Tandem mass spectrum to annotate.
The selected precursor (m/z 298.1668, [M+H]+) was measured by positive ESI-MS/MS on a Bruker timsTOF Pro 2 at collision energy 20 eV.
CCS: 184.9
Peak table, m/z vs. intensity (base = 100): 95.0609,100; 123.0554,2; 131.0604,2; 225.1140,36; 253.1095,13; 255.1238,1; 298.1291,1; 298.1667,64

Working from [M+H]+: M = 298.1668 - 1.0073 = 297.1595 Da.
Of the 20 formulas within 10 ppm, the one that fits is C16H19N5O (+1.9 ppm, RDBE 10).
Consistent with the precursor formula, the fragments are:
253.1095 C14H13N4O+, loss of dimethylamine or ethylamine (C2H7N)
225.1140 C13H13N4+, loss of C3H7NO
95.0609 C5H7N2+, loss of C11H13N3O
Structural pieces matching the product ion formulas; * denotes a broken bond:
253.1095 *Cc1ccc(-c2noc(Cn3ccnc3C)n2)cc1
95.0609 *Cn1ccnc1C
Structure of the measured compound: dimethyl[(4-{5-[(2-methyl-1H-imidazol-1-yl)methyl]-1,2,4-oxadiazol-3-yl}phenyl)methyl]amine, C16H19N5O, Cc1nccn1Cc1nc(-c2ccc(CN(C)C)cc2)no1.
Similar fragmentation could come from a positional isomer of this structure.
